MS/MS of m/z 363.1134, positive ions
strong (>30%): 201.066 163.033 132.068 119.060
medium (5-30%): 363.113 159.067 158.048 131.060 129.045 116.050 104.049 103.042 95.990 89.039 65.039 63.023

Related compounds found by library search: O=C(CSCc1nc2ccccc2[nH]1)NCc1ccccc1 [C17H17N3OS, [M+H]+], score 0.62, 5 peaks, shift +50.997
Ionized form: [M+H]+
Give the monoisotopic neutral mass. 362.1062
Candidate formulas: C17H14N8S (-0.2 ppm), C18H20Cl2N4 (-1.0 ppm), C9H24ClN6O3PS (+1.2 ppm), C12H17F2N6O3P (-1.8 ppm), C15H26Cl2F2OS (+3.2 ppm); 59 CHNOPSFCl formulas within 5 ppm
Q: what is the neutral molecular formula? C17H14N8S
Compound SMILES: Cn1cc(-c2ccc3nnc(Sc4ccc5nn(C)cc5c4)n3n2)cn1
Can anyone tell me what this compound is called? c-Met inhibitor 1
Which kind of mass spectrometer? Orbitrap ID-X, MSn scans merged into one pseudo-MS2
Collision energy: stepped or merged NCE 20/40/45/60
